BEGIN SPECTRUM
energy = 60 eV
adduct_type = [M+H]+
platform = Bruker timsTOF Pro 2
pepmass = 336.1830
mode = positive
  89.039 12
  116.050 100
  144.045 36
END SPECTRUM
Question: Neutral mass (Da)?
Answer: 335.1746
Question: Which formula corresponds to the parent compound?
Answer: C19H21N5O
Question: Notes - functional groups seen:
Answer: amide, benzene ring, indole, piperidine
Question: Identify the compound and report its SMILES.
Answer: Cc1ccc(NC2CCN(C(=O)c3ccc4cc[nH]c4c3)CC2)nn1
Question: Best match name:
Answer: N-[1-(1H-indole-6-carbonyl)piperidin-4-yl]-6-methylpyridazin-3-amine
